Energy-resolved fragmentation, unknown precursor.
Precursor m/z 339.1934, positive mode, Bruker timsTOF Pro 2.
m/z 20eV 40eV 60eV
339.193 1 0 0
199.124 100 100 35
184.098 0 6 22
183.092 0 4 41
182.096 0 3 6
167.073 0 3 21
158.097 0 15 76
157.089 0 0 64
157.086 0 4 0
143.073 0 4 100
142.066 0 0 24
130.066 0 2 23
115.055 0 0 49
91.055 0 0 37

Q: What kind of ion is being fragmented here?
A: [M+H]+
Q: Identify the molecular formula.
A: C18H22N6O
Q: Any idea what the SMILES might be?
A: Cc1ccccc1-n1nc(C)c(CN(C)C(=O)Cn2cncn2)c1C
